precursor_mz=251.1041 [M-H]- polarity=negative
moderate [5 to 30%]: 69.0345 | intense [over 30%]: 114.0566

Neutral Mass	252.1110
Formula	C12H16N2O4
Rdbe	6
Smiles	Cc1noc(C)c1CC(=O)N1CCC(C(=O)O)C1
Instrument	Bruker timsTOF Pro 2
Collision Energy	40 eV
